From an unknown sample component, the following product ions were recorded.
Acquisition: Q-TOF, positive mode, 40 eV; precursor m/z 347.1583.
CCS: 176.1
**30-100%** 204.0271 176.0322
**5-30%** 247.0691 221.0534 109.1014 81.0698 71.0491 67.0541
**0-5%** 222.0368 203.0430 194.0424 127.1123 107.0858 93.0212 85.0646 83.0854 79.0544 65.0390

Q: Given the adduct [M+H]+, what is the neutral mass? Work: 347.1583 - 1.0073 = 346.1510 Da.
Formula: C16H21F3N2O3, +1.7 ppm, RDBE 6 (one of 65 candidates at 10 ppm).
Major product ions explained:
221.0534 C8H8F3N2O2+, loss of C8H14O
204.0271 C8H5F3NO2+, loss of C8H17NO
176.0322 C7H5F3NO+, loss of C9H17NO2
109.1014 C8H13+, loss of C8H9F3N2O3
81.0698 C6H9+, loss of C10H13F3N2O3
71.0491 C4H7O+, loss of C12H15F3N2O2
67.0541 C5H7+, loss of C11H15F3N2O3
These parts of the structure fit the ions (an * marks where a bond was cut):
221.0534 *NC(=O)c1cccc(OCC(F)(F)F)n1
204.0271 *C(=O)c1cccc(OCC(F)(F)F)n1
176.0322 *c1cccc(OCC(F)(F)F)n1
71.0491 *C1CCCO1
These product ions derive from CC(CCC1CCCO1)NC(=O)c1cccc(OCC(F)(F)F)n1, molecular formula C16H21F3N2O3.
